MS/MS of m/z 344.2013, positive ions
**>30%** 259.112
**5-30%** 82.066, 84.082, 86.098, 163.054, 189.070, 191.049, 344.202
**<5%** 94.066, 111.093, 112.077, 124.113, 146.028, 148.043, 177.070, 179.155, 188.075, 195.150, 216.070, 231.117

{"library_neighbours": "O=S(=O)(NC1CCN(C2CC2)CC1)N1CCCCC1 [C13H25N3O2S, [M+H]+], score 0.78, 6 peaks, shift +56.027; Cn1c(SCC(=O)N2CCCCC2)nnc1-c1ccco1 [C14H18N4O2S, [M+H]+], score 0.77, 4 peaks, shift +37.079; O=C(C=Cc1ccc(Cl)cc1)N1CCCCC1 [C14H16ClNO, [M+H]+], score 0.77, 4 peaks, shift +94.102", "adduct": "[M+H]+", "neutral_mass": "343.1930", "formula": "C16H29N3O3S", "diagnostic_ions": "84.082 = tetrahydropyridinium (piperidine type)", "groups": "amide; sulfonamide; piperidine", "smiles": "C=CCC(C)NC(=O)C1CCN(S(=O)(=O)N2CCCCC2)CC1", "instrument": "Bruker timsTOF Pro 2", "collision_energy": "stepped 20/40/60 eV", "ccs": "178.5"}
